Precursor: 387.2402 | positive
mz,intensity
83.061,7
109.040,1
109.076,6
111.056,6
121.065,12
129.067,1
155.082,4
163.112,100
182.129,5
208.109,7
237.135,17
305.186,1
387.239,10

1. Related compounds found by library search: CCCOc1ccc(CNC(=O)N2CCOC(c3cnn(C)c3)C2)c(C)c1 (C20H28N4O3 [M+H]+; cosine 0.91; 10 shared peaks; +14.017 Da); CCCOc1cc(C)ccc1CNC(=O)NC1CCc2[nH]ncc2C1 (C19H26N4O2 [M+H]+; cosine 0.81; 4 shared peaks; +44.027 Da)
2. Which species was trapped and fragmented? [M+H]+
3. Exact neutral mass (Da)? 386.2318
4. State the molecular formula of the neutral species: C21H30N4O3
5. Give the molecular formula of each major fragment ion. 237.135 C11H17N4O2+, 208.109 C10H14N3O2+, 182.129 C9H16N3O+, 163.112 C11H15O+, 121.065 C8H9O+, 111.056 C5H7N2O+, 109.076 C6H9N2+, 83.061 C4H7N2+
6. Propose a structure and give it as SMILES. CCCOc1ccc(CNC(=O)N2CCOC(C)(c3cnn(C)c3)C2)c(C)c1
7. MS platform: Bruker timsTOF Pro 2
8. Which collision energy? 20 eV
9. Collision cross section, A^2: 187.7
